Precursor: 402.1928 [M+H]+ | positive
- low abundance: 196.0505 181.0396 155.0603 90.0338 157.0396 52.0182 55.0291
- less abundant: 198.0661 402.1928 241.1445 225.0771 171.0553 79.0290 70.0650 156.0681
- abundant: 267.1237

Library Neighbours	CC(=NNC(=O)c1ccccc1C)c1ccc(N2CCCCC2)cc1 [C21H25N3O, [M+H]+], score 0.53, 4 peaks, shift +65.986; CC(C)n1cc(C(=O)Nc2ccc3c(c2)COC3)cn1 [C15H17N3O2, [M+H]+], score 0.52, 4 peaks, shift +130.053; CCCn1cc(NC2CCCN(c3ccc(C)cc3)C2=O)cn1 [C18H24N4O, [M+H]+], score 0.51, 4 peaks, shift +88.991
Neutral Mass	401.1852
Candidate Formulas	C12H28FN7O5S (-0.4 ppm), C23H23N5O2 (+0.9 ppm), C15H33ClN3O5P (+2.2 ppm), C18H24ClN9 (+3.0 ppm), C18H23F4N5O (+4.1 ppm); 42 CHNOPSFCl formulas within 5 ppm
Formula	C23H23N5O2
Diagnostic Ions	70.0650 = pyrrolinium (proline/pyrrolidine immonium)
Smiles	CC(=O)c1cccc(NC(=O)Nc2cccc(-c3ccc(N4CCCC4)nn3)c2)c1
Name	3-(3-ACETYLPHENYL)-1-{3-[6-(PYRROLIDIN-1-YL)PYRIDAZIN-3-YL]PHENYL}UREA
Instrument	Orbitrap ID-X, MSn scans merged into one pseudo-MS2
Collision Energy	merged NCE 20/40/45/60
